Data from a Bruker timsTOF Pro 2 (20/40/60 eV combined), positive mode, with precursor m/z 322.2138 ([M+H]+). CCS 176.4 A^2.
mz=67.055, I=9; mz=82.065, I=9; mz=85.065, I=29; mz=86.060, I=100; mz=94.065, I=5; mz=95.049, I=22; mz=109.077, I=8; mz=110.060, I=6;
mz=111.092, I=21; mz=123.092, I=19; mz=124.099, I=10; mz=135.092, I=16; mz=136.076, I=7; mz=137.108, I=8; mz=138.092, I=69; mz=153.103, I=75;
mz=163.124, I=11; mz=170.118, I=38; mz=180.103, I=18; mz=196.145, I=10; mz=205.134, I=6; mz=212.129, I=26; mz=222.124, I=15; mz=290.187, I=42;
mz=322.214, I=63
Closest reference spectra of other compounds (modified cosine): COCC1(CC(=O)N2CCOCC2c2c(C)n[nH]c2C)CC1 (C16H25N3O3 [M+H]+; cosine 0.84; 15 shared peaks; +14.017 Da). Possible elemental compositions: C15H32NO4P (-1.2 ppm), C17H27N3O3 (+4.0 ppm), C11H28N7O2P (+7.2 ppm), C22H27NO (-8.5 ppm), C17H30ClF2N (+9.5 ppm); 16 CHNOPSFCl formulas within 10 ppm. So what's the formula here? C17H27N3O3. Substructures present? amide; methoxy; morpholine; pyrazole. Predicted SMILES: COC1(CC(=O)N2CCOCC2c2c(C)nn(C)c2C)CCC1. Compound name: 2-(1-methoxycyclobutyl)-1-[3-(1,3,5-trimethyl-1H-pyrazol-4-yl)morpholin-4-yl]ethan-1-one.
